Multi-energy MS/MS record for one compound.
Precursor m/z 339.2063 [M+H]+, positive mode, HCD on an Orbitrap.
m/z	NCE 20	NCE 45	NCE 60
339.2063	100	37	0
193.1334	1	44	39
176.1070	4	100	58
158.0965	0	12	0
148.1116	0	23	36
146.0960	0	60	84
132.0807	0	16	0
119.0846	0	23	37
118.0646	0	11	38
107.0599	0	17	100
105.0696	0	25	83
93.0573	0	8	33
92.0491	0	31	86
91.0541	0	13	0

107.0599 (C6H7N2+) becomes the base peak at high energy, while 339.2063 (C21H27N2O2+) holds that role at low energy.
1. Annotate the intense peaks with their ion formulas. 193.1334 C11H17N2O+; 176.1070 C11H14NO+; 158.0965 C11H12N+; 148.1116 C10H14N+; 146.0960 C10H12N+; 132.0807 C9H10N+; 119.0846 C9H11+; 118.0646 C8H8N+
2. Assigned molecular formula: C21H26N2O2
3. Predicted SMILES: Cc1ccccc1CCC(=O)NC(c1cccnc1)C1CCOCC1
